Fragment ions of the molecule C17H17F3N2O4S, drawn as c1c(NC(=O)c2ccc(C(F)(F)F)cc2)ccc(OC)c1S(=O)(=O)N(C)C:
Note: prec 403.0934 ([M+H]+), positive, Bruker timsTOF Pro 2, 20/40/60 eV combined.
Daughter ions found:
SMALL PEAKS (<5%): 383.087,358.035,266.078
MID-SIZE PEAKS (5-30%): 294.074,264.064
BIG PEAKS (>30%): 173.022,403.094,145.027
Collision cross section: 195.2
